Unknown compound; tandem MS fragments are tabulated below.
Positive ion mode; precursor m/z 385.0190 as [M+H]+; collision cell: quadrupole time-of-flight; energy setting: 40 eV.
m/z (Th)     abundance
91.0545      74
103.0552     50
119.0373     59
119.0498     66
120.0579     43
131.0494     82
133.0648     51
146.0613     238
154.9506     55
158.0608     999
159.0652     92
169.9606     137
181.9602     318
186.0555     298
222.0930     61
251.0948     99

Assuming [M+H]+, what neutral mass results? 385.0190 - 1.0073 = 384.0117 Da.
The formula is C18H13BrN2O3 (+2.0 ppm, RDBE 13).
Diagnostic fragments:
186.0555 C11H8NO2+, loss of C7H6BrNO
181.9602 C7H5BrN+, loss of C11H9NO3
169.9606 C6H5BrN+, loss of C12H9NO3
158.0608 C10H8NO+, loss of C8H6BrNO2
154.9506 C6H4Br+, loss of C12H10N2O3
146.0613 C9H8NO+, loss of C9H6BrNO2
119.0498 C8H7O+, loss of C10H7BrN2O2
119.0373 C7H5NO+, loss of C11H9BrNO2
91.0545 C7H7+, loss of C11H7BrN2O3; benzyl/tropylium
Annotation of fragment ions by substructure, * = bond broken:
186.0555 *c1cc(-c2ccc3c(c2)CCO3)no1
169.9606 *Nc1ccccc1Br
154.9506 *c1ccccc1Br
119.0498 *c1ccc2c(c1)CCO2
It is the C18H13BrN2O3 compound drawn as O=C(Nc1ccccc1Br)c1cc(-c2ccc3c(c2)CCO3)no1.
